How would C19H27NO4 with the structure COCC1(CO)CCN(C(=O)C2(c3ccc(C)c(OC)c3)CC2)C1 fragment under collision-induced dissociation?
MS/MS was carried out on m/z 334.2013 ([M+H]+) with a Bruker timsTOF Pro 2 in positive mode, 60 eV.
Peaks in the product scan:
91.0555   476; 103.0555   489;
105.0709   764; 115.0551   265;
128.0629   352; 131.0497   905;
145.0656   344; 146.0734   999
